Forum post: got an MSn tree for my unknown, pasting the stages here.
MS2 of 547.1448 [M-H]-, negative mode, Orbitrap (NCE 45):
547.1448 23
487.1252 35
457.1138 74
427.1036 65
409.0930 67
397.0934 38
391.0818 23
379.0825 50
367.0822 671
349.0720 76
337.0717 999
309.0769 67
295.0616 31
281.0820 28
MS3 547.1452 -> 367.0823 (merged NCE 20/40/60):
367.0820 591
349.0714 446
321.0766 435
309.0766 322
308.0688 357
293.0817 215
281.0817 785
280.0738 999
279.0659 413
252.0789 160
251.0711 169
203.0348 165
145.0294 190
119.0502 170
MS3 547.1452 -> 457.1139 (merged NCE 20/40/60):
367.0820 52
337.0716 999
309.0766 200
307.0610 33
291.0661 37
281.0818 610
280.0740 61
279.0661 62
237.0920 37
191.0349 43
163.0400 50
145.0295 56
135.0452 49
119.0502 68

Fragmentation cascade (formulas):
C26H27O13- -(C6H12O6)-> C20H15O7-
C26H27O13- -(C3H6O3)-> C23H21O10-
formula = C26H28O13
class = Phenylpropanoids and polyketides / Flavonoids
np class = Shikimates and Phenylpropanoids / Flavonoids / Flavones
name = Chrysin 6-C-arabinoside 8-C-glucoside
smiles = O=c1cc(-c2ccccc2)oc2c(C3OC(CO)C(O)C(O)C3O)c(O)c(C3OCC(O)C(O)C3O)c(O)c12
